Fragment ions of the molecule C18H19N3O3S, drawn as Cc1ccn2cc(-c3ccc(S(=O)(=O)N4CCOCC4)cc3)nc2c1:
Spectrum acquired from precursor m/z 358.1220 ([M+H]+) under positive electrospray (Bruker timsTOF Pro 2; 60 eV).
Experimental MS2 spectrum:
# above 30% of base peak
207.092 [C14H11N2+] 208.100
# 5-30%
92.050 182.086
# below 5%
180.081 181.085 193.076 [C13H9N2+] 206.085
